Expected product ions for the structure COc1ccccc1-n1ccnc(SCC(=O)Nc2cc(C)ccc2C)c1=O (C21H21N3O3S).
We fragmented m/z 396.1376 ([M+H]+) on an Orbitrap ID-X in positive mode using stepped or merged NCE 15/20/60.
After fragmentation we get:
65.0383:4
93.0331:6
111.0437:4
146.0597:41
172.0628:2
175.0863:2
188.0401:3
204.0350:2
219.0586:4
247.0534:30
275.0485:100
396.1375:3
